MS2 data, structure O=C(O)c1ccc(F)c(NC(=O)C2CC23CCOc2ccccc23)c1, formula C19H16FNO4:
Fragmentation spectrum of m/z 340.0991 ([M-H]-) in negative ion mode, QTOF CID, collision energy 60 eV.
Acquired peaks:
77.0406, 3; 88.0179, 20; 90.0333, 12; 109.0324, 14; 110.0398, 100; 118.0288, 18; 130.0413, 7; 131.0509, 6; 154.0676, 2; 157.0637, 3; 219.0652, 11
